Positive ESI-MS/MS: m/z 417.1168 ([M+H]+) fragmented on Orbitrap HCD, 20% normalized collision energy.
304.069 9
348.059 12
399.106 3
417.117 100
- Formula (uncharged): C20H15F3N4O3
- Based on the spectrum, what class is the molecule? Organoheterocyclic compounds > Diazanaphthalenes > Naphthyridines
- Deduced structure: NC1C2CN(c3nc4c(cc3F)c(=O)c(C(=O)O)cn4-c3ccc(F)cc3F)CC12
- Can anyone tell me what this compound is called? Trovafloxacin
